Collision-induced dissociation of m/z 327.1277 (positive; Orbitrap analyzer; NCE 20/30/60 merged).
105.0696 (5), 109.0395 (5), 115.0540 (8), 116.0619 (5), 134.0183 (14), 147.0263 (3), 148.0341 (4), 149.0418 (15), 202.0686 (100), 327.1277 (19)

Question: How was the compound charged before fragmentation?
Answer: [M+H]+
Question: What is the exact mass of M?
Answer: 326.1201
Question: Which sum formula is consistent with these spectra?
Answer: C17H18N4OS
Question: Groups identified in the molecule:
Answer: amide, benzene ring, pyrazole, thiazole
Question: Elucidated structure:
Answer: Cc1sc(CCNC(=O)c2ccnn2C)nc1-c1ccccc1
